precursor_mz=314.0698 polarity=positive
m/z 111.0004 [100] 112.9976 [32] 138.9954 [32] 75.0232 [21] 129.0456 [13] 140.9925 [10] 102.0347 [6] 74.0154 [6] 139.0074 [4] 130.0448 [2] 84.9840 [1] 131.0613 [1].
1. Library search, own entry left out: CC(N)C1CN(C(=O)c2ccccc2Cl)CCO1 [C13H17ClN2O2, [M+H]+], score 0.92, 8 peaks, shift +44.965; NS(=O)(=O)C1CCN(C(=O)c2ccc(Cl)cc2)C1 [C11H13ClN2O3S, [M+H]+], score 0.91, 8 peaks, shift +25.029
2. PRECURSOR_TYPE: [M+H]+
3. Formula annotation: C16H12ClN3O2
4. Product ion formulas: 138.9954 C7H4ClO+; 111.0004 C6H4Cl+; 75.0232 C6H3+
5. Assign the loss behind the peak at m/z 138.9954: C9H9N3O
6. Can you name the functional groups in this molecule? ester, benzene ring, pyrimidine, aryl chloride
7. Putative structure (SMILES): Nc1nc(COC(=O)c2ccccc2Cl)nc2ccccc12
8. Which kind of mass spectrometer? Bruker timsTOF Pro 2
9. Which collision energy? 60 eV
10. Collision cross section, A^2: 167.8
